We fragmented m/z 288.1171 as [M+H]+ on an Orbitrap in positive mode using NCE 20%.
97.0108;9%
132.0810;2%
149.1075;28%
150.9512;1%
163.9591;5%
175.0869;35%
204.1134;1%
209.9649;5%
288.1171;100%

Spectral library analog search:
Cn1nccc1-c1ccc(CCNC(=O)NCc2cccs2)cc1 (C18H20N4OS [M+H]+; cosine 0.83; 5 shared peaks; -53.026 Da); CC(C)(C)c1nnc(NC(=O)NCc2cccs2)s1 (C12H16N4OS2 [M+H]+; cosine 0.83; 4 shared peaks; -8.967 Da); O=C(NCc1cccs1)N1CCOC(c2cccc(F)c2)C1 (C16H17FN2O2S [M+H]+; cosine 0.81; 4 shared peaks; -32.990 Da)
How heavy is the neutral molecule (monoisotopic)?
287.1092
Formula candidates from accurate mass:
C10H20F2NO4P (+0.1 ppm), C15H17N3OS (+2.1 ppm), C10H12F3N7 (-2.8 ppm), C13H19FNO3P (+4.1 ppm); 14 CHNOPSFCl formulas within 5 ppm
Which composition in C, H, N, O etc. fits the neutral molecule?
C15H17N3OS
Top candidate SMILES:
O=C(NCc1ccsc1)N1CCCC1c1cccnc1
